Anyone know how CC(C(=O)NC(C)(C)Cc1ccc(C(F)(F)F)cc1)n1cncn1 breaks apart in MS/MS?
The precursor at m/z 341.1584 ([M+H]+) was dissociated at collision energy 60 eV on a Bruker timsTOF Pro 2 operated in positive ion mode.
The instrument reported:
MINOR: [84.082	139.036	146.053	153.052	181.083	185.058]
MODERATE: [70.041	96.056	109.045	133.046	165.052]
MAJOR: [159.042]
CCS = 170.1
